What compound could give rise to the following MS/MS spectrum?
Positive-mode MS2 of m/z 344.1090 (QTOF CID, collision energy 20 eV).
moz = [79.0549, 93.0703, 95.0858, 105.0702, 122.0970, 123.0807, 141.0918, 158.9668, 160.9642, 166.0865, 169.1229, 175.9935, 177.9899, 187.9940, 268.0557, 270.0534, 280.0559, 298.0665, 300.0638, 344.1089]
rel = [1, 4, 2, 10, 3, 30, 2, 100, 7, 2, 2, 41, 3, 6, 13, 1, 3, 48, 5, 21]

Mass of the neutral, [M+H]+ basis: 344.1090 - 1.0073 = 343.1017 Da
formula_candidates=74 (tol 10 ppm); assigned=C16H22ClNO3S; error=+2.4 ppm; rdbe=6
So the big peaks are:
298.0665 C14H17ClNO2S+, loss of ethanol (C2H6O)
268.0557 C13H15ClNOS+, loss of C3H8O2
187.9940 C7H7ClNOS+, loss of C9H16O2
175.9935 C6H7ClNOS+, loss of C10H16O2
158.9668 C6H4ClOS+, loss of C10H19NO2
123.0807 C8H11O+, loss of C8H12ClNO2S
105.0702 C8H9+, loss of C8H14ClNO3S
93.0703 C7H9+, loss of C9H14ClNO3S
Putative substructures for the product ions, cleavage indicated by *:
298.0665 *C1CC(NC(=O)c2scc(C)c2Cl)C12CCOCC2
187.9940 *C(*)NC(=O)c1scc(C)c1Cl
175.9935 *NC(=O)c1scc(C)c1Cl
158.9668 *C(=O)c1scc(C)c1Cl
Record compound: 3-chloro-N-{3-ethoxy-7-oxaspiro[3.5]nonan-1-yl}-4-methylthiophene-2-carboxamide [C16H22ClNO3S] CCOC1CC(NC(=O)c2scc(C)c2Cl)C12CCOCC2
